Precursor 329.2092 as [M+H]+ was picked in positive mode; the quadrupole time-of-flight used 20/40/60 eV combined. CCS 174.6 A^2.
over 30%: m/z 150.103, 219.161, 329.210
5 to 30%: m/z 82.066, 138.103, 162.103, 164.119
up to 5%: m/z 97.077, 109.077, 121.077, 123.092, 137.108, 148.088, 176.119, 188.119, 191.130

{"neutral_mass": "328.2012", "precursor_ion": "C17H25N6O+", "fragments": "219.161 C12H19N4+; 162.103 C9H12N3+; 150.103 C8H12N3+; 138.103 C7H12N3+; 82.066 C5H8N+", "formula": "C17H24N6O", "rdbe": "9", "groups": "tertiary amine; aniline nitrogen; piperazine; pyrimidine", "name": "4-[3-(3-cyclopropyl-1,2,4-oxadiazol-5-yl)-4-methylpiperazin-1-yl]-2,5,6-trimethylpyrimidine", "smiles": "n1oc(C2CN(c3nc(C)nc(C)c3C)CCN2C)nc1C1CC1"}
